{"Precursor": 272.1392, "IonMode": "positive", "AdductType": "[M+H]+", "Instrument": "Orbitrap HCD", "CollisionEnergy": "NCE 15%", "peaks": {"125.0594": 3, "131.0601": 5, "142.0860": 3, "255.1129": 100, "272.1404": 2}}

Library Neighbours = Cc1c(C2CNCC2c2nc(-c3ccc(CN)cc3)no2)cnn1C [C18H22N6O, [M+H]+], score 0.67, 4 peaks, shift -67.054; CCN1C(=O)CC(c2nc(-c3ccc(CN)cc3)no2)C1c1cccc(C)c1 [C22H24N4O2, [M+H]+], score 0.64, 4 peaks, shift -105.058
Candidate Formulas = C15H17N3O2 (-0.6 ppm), C7H21N5O4S (+1.8 ppm), C10H17F4N3O (+4.2 ppm), C12H18FN3O3 (-4.8 ppm); 10 CHNOPSFCl formulas within 5 ppm
Formula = C15H17N3O2
Fragments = 255.1129 C15H15N2O2+; 131.0601 C8H7N2+
Smiles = NCc1ccc(-c2noc(C3CC4CCC3O4)n2)cc1
Name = 1-[4-(5-{7-oxabicyclo[2.2.1]heptan-2-yl}-1,2,4-oxadiazol-3-yl)phenyl]methanamine
